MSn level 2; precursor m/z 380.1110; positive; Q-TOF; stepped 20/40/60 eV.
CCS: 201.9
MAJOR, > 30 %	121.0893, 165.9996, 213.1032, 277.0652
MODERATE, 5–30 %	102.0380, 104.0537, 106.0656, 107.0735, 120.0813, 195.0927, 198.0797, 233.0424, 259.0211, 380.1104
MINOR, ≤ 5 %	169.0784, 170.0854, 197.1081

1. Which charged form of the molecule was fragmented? [M+H]+
2. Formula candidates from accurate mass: C17H21N3O3S2 (+3.4 ppm), C10H18FN9O2S2 (+7.5 ppm), C13H15FN9O2P (-8.7 ppm); 128 CHNOPSFCl formulas within 10 ppm
3. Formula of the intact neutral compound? C17H21N3O3S2
4. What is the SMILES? [nH]1cc(S(=O)(=O)N2CCSCC2)cc1C(=O)Nc1cc(C)cc(C)c1
